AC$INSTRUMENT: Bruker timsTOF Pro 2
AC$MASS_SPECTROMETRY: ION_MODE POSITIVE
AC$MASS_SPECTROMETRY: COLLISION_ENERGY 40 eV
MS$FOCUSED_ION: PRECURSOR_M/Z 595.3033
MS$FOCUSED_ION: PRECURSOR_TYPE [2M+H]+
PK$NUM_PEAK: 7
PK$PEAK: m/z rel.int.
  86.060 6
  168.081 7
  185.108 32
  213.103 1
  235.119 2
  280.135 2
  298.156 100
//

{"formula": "C17H19N3O2", "fragments": "298.156 C17H20N3O2+, 185.108 C12H13N2+, 168.081 C12H10N+", "smiles": "O=C(NCc1cccc(-c2ccccn2)c1)C1CC(O)CN1", "name": "(2R,4R)-4-hydroxy-N-{[3-(pyridin-2-yl)phenyl]methyl}pyrrolidine-2-carboxamide"}
